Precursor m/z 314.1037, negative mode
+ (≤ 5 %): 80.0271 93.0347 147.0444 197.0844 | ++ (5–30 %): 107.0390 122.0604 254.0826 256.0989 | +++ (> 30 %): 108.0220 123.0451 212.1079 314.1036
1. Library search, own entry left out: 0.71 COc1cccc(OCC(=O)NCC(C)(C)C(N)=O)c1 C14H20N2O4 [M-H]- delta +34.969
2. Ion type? [M-H]-
3. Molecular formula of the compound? C17H17NO5
4. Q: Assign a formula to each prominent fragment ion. 256.0989 C15H14NO3-; 254.0826 C15H12NO3-; 212.1079 C14H14NO-; 123.0451 C7H7O2-; 122.0604 C7H8NO-; 108.0220 C6H4O2-; 80.0271 C5H4O-
5. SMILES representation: COc1cccc(OCC(=O)NCc2cccc(C(=O)O)c2)c1
6. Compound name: 3-{[2-(3-methoxyphenoxy)acetamido]methyl}benzoic acid
7. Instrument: Bruker timsTOF Pro 2
8. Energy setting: stepped 20/40/60 eV
9. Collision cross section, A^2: 173.4
